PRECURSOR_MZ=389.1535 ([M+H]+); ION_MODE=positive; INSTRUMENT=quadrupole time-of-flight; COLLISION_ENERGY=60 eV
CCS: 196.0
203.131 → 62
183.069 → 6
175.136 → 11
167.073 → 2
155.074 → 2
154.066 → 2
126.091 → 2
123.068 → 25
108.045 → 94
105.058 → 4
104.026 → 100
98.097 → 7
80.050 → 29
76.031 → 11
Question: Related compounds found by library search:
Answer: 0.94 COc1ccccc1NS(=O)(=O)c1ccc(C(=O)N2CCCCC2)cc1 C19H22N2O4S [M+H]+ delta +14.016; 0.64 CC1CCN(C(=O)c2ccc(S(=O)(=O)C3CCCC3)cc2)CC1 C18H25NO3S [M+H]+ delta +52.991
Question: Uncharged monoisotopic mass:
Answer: 388.1457
Question: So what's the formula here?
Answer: C20H24N2O4S
Question: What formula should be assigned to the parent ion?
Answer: C20H25N2O4S+
Question: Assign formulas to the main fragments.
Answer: 203.131 C13H17NO+; 175.136 C12H17N+; 123.068 C7H9NO+; 108.045 C6H6NO+; 104.026 C7H4O+; 98.097 C6H12N+; 80.050 C5H6N+; 76.031 C6H4+
Question: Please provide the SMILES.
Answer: COc1ccccc1NS(=O)(=O)c1ccc(C(=O)N2CCCCCC2)cc1
